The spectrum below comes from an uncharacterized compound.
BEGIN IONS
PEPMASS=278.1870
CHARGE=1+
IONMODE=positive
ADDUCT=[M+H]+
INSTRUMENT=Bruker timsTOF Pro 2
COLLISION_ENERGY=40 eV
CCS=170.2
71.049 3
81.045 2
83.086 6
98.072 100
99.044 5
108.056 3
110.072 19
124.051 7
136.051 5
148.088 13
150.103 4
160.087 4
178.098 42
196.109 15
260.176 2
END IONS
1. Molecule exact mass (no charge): 277.1790
2. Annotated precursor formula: C15H24N3O2+
3. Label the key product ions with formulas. 196.109 C9H14N3O2+; 178.098 C9H12N3O+; 148.088 C8H10N3+; 136.051 C6H6N3O+; 124.051 C5H6N3O+; 110.072 C5H8N3+; 98.072 C4H8N3+; 83.086 C6H11+
4. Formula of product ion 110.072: C5H8N3+
5. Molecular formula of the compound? C15H23N3O2
6. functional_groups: amide; pyrazole
7. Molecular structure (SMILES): Cc1cc(NC(=O)C2CCOC2)nn1C1CCCCC1
